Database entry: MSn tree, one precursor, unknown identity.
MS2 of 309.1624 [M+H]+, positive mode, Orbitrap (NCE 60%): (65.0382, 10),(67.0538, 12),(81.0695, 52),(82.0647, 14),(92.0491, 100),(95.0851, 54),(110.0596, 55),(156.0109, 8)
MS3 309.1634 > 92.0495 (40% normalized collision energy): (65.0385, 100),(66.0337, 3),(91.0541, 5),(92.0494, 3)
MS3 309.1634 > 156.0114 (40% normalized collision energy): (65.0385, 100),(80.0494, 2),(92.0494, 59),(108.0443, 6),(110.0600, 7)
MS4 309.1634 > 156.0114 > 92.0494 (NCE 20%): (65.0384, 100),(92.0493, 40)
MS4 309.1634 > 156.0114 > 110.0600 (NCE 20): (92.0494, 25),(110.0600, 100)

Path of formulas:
C16H25N2O2S+ -(C10H19NO2S)-> C6H6N+
C16H25N2O2S+ -(C10H19N)-> C6H6NO2S+ -(O2S)-> C6H6N+
FORMULA	C16H24N2O2S
CLASS	Benzenoids > Benzene and substituted derivatives > Benzenesulfonamides
SMILES	CC1(C)CC2CC(C)(CN2S(=O)(=O)c2cccc(N)c2)C1
